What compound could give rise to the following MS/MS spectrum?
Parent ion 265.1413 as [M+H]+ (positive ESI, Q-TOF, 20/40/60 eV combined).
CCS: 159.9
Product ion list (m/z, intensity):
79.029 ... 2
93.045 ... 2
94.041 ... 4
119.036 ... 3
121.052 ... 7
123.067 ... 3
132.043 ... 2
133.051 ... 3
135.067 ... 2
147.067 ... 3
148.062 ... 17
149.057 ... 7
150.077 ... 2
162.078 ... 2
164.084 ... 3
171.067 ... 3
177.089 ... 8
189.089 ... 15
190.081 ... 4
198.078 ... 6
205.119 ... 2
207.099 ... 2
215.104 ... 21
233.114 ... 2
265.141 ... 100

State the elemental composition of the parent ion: C11H17N6O2+
MolecularFormula: C11H16N6O2
Candidate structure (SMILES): COC1CN(c2nc(N)nc3c2cnn3C)CC1O
Identity: rac-(3R,4R)-1-{6-amino-1-methyl-1H-pyrazolo[3,4-d]pyrimidin-4-yl}-4-methoxypyrrolidin-3-ol
